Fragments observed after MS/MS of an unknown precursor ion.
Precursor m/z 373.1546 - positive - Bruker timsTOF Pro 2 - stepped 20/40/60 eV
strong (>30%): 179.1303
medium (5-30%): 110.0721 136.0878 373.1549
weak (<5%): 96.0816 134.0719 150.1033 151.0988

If [M+H]+ is correct, the neutral compound is 373.1546 - 1.0073 = 372.1473 Da.
96 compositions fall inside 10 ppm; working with C18H21ClN6O (+2.1 ppm; RDBE 11).
Going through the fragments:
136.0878 C7H10N3+, loss of C11H12ClN3O
110.0721 C5H8N3+, loss of C13H14ClN3O
So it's Cc1nc(C2CCCN(CCc3nc(-c4ccc(Cl)cc4)no3)C2)n[nH]1, which fits C18H21ClN6O.
